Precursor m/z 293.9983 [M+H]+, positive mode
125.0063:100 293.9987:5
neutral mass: 292.9904
candidate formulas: C11H10ClF2NS2 (-0.3 ppm), C9H6F3N3OS2 (+2.0 ppm), C9H6F2NO6P (+3.2 ppm); 57 CHNOPSFCl formulas within 10 ppm
formula: C9H6F3N3OS2
fragments: 125.0063 C6H5OS+
rdbe: 7
smiles: Cc1ccc(C(=O)Nc2nnc(C(F)(F)F)s2)s1
instrument: Bruker timsTOF Pro 2
collision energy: 20 eV
ccs: 156.3
